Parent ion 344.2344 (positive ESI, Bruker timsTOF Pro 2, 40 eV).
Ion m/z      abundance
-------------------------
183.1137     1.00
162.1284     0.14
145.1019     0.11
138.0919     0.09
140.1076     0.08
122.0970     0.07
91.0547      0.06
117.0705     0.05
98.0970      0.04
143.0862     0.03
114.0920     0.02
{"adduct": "[M+H]+", "formula": "C20H29N3O2", "smiles": "O=C(NCC1CN2CCCC2CO1)N1CCC(Cc2ccccc2)C1"}
